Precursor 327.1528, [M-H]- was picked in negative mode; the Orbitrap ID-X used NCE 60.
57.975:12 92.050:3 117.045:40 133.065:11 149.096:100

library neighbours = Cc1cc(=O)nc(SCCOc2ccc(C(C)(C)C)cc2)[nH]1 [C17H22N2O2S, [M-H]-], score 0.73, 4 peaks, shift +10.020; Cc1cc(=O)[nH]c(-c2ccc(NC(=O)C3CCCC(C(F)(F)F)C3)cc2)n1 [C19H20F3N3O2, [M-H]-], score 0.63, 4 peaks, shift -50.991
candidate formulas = C16H22F2N2O3 (+0.7 ppm), C19H24N2OS (-2.6 ppm), C11H23ClF2N6O (+3.3 ppm), C13H29ClN2O3S (+4.1 ppm); 22 CHNOPSFCl formulas within 5 ppm
formula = C19H24N2OS
fragments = 149.096 C10H13O-, 133.065 C9H9O-, 92.050 C6H6N-, 57.975 CNS-
smiles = CC(C)(C)c1ccc(OCCNC(=S)Nc2ccccc2)cc1
